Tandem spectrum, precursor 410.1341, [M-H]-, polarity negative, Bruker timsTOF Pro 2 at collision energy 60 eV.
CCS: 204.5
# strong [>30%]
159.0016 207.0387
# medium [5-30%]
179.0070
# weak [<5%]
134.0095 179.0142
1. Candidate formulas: C19H20F3N3O4 (+1.9 ppm), C17H25N5O3S2 (+3.6 ppm), C13H23ClFN7O5 (-4.7 ppm), C11H28Cl2FN7O2S (+6.7 ppm), C20H26ClNO6 (-8.5 ppm); 159 CHNOPSFCl formulas within 10 ppm
2. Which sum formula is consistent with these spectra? C19H20F3N3O4
3. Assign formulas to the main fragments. 207.0387 C7H6F3N2O2-, 179.0070 C5H2F3N2O2-, 159.0016 C5HF2N2O2-
4. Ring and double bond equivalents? 10
5. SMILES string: CCOC(=O)c1cnn(-c2ccc(C(=O)NCC3CCOC3)cc2)c1C(F)(F)F
